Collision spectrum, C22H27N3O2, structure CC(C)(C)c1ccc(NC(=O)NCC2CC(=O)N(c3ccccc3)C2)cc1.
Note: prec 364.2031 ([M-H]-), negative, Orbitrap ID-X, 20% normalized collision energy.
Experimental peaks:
41.9980 14 CNO-
148.1123 74 C10H14N-
189.1022 100 C11H13N2O-
215.0811 8 C12H11N2O2-
